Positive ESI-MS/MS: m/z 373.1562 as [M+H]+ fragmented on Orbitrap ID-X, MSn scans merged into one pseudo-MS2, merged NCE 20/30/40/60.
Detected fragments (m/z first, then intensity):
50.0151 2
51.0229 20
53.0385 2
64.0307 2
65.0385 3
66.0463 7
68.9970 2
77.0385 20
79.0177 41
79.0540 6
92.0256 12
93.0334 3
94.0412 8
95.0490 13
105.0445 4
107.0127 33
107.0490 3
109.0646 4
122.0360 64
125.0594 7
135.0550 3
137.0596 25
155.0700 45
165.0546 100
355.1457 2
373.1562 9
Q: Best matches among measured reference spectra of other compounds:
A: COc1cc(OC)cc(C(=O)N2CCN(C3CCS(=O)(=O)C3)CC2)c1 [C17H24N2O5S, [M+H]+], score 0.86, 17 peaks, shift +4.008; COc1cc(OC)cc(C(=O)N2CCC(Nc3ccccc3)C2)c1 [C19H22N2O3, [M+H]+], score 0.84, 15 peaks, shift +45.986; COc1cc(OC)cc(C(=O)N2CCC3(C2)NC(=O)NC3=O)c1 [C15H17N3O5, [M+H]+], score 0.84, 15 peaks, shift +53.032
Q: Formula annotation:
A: C20H21FN2O4
Q: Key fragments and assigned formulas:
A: 165.0546 C9H9O3+, 137.0596 C8H9O2+, 122.0360 C7H6O2+, 107.0127 C6H3O2+, 95.0490 C6H7O+, 79.0177 C5H3O+, 77.0385 C6H5+, 51.0229 C4H3+
Q: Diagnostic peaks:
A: 77.0385 = phenyl
Q: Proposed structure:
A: c1c(OC)cc(C(=O)NCC2CC(=O)N(c3ccc(F)cc3)C2)cc1OC
